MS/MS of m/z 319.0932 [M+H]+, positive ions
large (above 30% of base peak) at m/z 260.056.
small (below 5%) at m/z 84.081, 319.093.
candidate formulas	C15H14N2O6 (+2.3 ppm), C13H16F2N2O3S (+3.0 ppm), C11H18F4N2S2 (+3.7 ppm), C11H18F3O5P (+4.8 ppm); 73 CHNOPSFCl formulas within 10 ppm
formula	C13H16F2N2O3S
rdbe	6
smiles	CNC(=O)C1CCCCN1S(=O)(=O)c1cccc(F)c1F
instrument	Bruker timsTOF Pro 2
collision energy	20 eV
ccs	162.0
